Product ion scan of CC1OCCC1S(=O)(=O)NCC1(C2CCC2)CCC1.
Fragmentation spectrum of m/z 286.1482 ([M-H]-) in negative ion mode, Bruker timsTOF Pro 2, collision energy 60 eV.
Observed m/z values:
STRONG [> 30 %]: 63.9625,64.9703,91.9803,156.0488. MEDIUM [5–30 %]: 230.0848. WEAK [≤ 5 %]: 78.9736,258.1158,286.1479.
CCS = 169.8
